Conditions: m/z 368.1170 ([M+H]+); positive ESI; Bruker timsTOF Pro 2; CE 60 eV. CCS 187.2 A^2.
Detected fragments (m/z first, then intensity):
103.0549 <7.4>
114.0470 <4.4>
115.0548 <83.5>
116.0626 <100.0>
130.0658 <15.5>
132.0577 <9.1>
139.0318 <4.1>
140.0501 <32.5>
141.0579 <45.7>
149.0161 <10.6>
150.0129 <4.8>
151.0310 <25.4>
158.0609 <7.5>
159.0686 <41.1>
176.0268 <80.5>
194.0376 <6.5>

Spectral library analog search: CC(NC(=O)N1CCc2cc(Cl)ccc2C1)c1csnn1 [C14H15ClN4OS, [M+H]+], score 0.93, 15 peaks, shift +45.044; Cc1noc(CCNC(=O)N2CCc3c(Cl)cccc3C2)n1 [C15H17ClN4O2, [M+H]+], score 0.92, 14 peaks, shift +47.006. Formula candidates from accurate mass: C19H23Cl2NO2 (-2.3 ppm), C20H18ClN3O2 (+2.6 ppm), C13H22F5NOS2 (+9.3 ppm), C13H17N7O4S (+9.4 ppm), C11H19F2N7OS2 (+10.0 ppm); 109 CHNOPSFCl formulas within 10 ppm. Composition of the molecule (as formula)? C20H18ClN3O2. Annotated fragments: 176.0268 C10H7ClN+; 141.0579 C10H7N+; 140.0501 C10H6N+; 116.0626 C9H8+; 115.0548 C9H7+. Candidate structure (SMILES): Cc1noc(-c2ccccc2)c1NC(=O)N1CCc2c(Cl)cccc2C1. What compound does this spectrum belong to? 5-chloro-N-(3-methyl-5-phenyl-1,2-oxazol-4-yl)-1,2,3,4-tetrahydroisoquinoline-2-carboxamide.
